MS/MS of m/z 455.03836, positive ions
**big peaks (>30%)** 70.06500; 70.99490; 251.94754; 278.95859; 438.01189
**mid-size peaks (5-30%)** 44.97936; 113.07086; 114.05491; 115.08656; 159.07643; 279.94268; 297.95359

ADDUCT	[M+H]+
FORMULA	C17H19BrN4O4S
SMILES	NC(=O)NCCCC(NC(=O)Cc1csc(-c2cccc(Br)c2)n1)C(=O)O
INSTRUMENT	Orbitrap ID-X, MSn scans merged into one pseudo-MS2
COLLISION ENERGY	stepped or merged NCE 20/30/40/60
